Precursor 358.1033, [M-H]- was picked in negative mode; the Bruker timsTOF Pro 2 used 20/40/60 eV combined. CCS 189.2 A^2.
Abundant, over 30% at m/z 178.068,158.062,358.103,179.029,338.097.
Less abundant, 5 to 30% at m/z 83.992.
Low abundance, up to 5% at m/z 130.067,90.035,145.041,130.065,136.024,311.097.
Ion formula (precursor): C18H17FN3O2S-
Top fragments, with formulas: 338.097 C18H16N3O2S-, 179.029 C8H7N2OS-, 178.068 C10H9FNO-
Peak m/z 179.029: C8H7N2OS-
From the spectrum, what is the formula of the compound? C18H18FN3O2S
Translate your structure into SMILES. O=C(NC(c1nccs1)C1CC1)c1cc(N2CCCC2=O)ccc1F
